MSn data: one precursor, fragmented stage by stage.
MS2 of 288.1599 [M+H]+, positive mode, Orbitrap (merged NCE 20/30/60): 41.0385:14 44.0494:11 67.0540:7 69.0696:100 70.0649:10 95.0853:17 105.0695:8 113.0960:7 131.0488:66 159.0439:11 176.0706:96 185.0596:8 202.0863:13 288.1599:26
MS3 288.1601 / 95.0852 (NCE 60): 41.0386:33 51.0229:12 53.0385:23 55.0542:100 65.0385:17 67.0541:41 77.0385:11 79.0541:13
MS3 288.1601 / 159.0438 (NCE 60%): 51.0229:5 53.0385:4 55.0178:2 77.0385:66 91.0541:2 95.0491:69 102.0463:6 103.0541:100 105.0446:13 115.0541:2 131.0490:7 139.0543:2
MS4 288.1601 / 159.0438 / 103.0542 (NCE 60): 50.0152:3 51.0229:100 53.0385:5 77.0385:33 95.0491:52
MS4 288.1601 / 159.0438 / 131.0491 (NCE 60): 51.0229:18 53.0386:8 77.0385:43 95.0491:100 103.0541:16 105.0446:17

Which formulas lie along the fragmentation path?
C17H22NO3+, minus C10H11NO3 gives C7H11+
C17H22NO3+, minus C7H15NO gives C10H7O2+, minus C2O2 gives C8H7+
C17H22NO3+, minus C7H15NO gives C10H7O2+, minus CO gives C9H7O+
Assigned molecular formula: C17H21NO3
Tentative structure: CC1CC(NC(=O)Cc2coc3ccccc23)CC(C)O1
